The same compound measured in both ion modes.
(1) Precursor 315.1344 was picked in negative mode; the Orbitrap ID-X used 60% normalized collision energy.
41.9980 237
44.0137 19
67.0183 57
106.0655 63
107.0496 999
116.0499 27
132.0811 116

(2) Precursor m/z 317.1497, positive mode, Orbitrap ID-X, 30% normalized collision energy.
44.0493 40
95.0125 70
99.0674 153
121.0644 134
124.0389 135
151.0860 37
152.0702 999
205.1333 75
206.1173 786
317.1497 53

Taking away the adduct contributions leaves 316.1417 from 315.1344 as [M-H]-; 316.1424 from 317.1497 as [M+H]+.
Formula: C17H20N2O4
Fragments: from the [M-H]- precursor, 132.0811 C9H10N-; 107.0496 C7H7O-; 106.0655 C7H8N-; 67.0183 C4H3O-; 41.9980 CNO-
Name: N-(3-{[2-(2-methylphenoxy)acetyl]amino}propyl)-2-furamide
Smiles: Cc1ccccc1OCC(=O)NCCCNC(=O)c1ccco1
